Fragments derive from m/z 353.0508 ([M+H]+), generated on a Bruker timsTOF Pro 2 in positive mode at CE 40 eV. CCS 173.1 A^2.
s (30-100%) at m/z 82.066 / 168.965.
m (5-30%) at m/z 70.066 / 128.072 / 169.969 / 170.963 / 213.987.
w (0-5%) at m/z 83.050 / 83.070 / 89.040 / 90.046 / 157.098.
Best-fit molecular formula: C15H17BrN2O3
Suggested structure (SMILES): O=C1COC2(CCN(C(=O)Cc3ccccc3Br)CC2)N1
